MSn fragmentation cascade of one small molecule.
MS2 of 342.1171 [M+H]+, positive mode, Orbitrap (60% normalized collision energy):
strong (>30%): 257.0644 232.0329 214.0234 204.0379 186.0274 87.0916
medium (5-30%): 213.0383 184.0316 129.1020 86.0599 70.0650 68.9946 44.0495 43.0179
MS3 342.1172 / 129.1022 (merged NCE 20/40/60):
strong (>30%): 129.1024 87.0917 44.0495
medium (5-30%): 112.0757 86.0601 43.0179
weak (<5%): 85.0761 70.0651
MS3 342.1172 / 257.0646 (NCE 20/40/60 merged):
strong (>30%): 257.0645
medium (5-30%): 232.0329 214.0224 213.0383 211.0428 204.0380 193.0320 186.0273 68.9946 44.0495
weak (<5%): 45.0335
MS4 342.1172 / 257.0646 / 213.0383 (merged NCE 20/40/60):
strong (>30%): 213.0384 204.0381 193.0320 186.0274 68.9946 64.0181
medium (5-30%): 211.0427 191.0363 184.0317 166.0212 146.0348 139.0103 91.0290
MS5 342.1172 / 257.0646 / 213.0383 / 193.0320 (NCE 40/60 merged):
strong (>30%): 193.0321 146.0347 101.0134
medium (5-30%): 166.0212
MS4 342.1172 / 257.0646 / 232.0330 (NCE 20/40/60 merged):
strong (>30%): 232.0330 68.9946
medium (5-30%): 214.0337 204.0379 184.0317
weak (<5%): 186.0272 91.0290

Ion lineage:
C14H15F3N5O2+, minus C8H2F3N3O gives C6H13N2O+
C14H15F3N5O2+, minus C4H7NO gives C10H8F3N4O+, minus C2H4O gives C8H4F3N4+, minus FH gives C8H3F2N4+
formula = C14H14F3N5O2
smiles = CC(=O)N1CCN(C(=O)c2cncc3[nH]c(C(F)(F)F)nc23)CC1
